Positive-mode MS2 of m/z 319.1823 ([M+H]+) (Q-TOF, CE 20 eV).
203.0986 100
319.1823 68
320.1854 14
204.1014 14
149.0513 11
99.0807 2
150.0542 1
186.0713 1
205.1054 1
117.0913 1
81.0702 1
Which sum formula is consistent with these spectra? C18H23FN2O2
What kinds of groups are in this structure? aniline nitrogen; nitrile; benzene ring; piperidine; aryl fluoride
Putative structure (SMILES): N#Cc1cc(F)ccc1N1CCC(OCC2CCCCO2)CC1
